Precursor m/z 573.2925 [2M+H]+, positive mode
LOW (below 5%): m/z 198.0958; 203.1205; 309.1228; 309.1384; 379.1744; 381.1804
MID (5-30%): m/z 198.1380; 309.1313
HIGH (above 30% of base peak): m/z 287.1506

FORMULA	C15H18N4O2
PRECURSOR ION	C30H37N8O4+
RDBE	9
SMILES	CC(=O)N1CCCC(C(=O)Nc2ccc3c[nH]nc3c2)C1
INSTRUMENT	Bruker timsTOF Pro 2
COLLISION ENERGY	20 eV
CCS	236.0
